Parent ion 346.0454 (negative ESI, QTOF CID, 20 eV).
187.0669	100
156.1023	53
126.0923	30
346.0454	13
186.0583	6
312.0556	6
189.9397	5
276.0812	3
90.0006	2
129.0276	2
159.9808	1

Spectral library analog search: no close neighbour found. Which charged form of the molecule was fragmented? [M-H]-. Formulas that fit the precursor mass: C18H12ClF2NO2 (+0.6 ppm), C17H12F2NO3P (+1.1 ppm), C15H19Cl2NO2S (+3.8 ppm), C11H9ClF3N7O (+5.1 ppm), C11H15ClN5O4P (-6.7 ppm); 109 CHNOPSFCl formulas within 10 ppm. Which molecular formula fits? C15H19Cl2NO2S. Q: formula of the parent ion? C15H18Cl2NO2S-. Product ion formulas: 189.9397 C7H4Cl2S-, 187.0669 C8H13NO2S-, 186.0583 C8H12NO2S-, 156.1023 C8H14NO2-, 126.0923 C7H12NO-. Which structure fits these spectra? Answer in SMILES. O=C(CSCc1ccc(Cl)cc1Cl)NC1(CCO)CCC1. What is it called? 2-{[(2,4-dichlorophenyl)methyl]sulfanyl}-N-[1-(2-hydroxyethyl)cyclobutyl]acetamide.
